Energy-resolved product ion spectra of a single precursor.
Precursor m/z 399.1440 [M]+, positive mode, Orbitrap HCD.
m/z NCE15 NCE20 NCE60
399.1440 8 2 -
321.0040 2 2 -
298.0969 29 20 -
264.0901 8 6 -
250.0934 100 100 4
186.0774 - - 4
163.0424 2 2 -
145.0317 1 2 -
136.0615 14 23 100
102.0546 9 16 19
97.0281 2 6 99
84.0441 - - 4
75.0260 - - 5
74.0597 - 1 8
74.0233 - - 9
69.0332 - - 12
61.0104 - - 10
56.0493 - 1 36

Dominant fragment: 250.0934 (C10H12N5O3+) at low energy, 136.0615 (C5H6N5+) at high energy.
Fragments: 298.0969 C11H16N5O3S+; 250.0934 C10H12N5O3+; 136.0615 C5H6N5+; 102.0546 C4H8NO2+; 97.0281 C5H5O2+; 69.0332 C4H5O+; 56.0493 C3H6N+
Formula: C15H23N6O5S+
Np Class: Carbohydrates / Nucleosides / Purine nucleos(t)ides
Smiles: C[S+](CCC(N)C(=O)O)CC1OC(n2cnc3c(N)ncnc32)C(O)C1O
Name: S-adenosyl-L-methionine
Reported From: Homo sapiens, Arabidopsis thaliana
